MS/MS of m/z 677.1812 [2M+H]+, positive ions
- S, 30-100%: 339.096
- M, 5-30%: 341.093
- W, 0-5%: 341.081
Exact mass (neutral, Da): 338.0871
Determine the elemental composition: C14H18N4O2S2
Instrument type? Bruker timsTOF Pro 2
CE: 20 eV
Collision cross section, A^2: 245.6
